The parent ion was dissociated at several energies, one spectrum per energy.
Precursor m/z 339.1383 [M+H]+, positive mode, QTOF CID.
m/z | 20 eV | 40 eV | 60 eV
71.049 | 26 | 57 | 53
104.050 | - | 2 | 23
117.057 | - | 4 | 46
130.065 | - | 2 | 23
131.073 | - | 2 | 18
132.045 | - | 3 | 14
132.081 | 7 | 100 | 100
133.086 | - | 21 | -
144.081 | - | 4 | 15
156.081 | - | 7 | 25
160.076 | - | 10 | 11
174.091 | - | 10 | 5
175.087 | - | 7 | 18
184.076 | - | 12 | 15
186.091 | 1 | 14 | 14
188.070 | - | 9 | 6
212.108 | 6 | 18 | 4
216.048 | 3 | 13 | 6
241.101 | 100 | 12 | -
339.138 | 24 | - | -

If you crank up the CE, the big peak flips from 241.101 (C11H17N2O2S+) to 132.081 (C9H10N+).
Determine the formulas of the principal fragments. 241.101 C11H17N2O2S+, 216.048 C12H10NOS+, 212.108 C14H14NO+, 186.091 C12H12NO+, 184.076 C12H10NO+, 160.076 C10H10NO+, 156.081 C11H10N+, 144.081 C10H10N+. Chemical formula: C16H22N2O4S. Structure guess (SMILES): CN(C)S(=O)(=O)c1ccc2c(c1)N(C(=O)C1CCCO1)CCC2.
